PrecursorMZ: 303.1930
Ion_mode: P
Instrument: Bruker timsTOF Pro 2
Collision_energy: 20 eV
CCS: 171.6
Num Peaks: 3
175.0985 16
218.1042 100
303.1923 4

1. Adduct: [M+H]+
2. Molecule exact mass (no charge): 302.1855
3. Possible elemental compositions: C15H22N6O (+0.7 ppm), C17H31ClS (+7.4 ppm), C15H27FN2OS (+9.6 ppm); 16 CHNOPSFCl formulas within 10 ppm
4. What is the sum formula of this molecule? C15H22N6O
5. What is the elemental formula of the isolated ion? C15H23N6O+
6. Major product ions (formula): 218.1042 C10H12N5O+, 175.0985 C9H11N4+
7. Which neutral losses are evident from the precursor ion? C5H11N (piperidine) to 218.1042
8. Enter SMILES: Cn1ccnc1C(NC(=O)N1CCCCC1)c1nccn1C
